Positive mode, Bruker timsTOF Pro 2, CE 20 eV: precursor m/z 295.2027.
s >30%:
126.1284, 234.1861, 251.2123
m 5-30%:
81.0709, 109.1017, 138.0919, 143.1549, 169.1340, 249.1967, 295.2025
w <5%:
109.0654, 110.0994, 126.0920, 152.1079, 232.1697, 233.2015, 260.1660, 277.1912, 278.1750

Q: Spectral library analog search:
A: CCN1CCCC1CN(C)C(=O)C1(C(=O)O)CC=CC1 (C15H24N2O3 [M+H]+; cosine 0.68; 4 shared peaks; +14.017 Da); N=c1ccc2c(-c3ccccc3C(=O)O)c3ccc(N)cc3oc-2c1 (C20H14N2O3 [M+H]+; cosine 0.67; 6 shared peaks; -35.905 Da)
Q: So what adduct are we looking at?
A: [M+H]+
Q: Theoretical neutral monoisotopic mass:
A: 294.1943
Q: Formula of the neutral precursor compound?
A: C16H26N2O3
Q: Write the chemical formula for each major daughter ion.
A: 251.2123 C15H27N2O+; 234.1861 C15H24NO+; 126.1284 C8H16N+
Q: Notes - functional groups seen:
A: carboxylic acid; amide; primary amine
Q: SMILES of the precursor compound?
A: NCC1CCC(CNC(=O)C2(C(=O)O)CC=CCC2)CC1
Q: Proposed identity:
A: 1-({[(1r,4r)-4-(aminomethyl)cyclohexyl]methyl}carbamoyl)cyclohex-3-ene-1-carboxylic acid
